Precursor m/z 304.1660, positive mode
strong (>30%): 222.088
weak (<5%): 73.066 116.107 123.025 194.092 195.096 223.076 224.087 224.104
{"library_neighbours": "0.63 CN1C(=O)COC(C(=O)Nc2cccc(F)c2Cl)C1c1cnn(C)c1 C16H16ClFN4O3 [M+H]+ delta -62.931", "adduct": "[M+H]+", "formula": "C16H21N3O3", "fragments": "222.088 C10H12N3O3+", "smiles": "O=C1CN(C(=O)c2ccnc(OC3CCCCC3)c2)CCN1", "instrument": "Bruker timsTOF Pro 2", "collision_energy": "20 eV", "ccs": "174.2"}
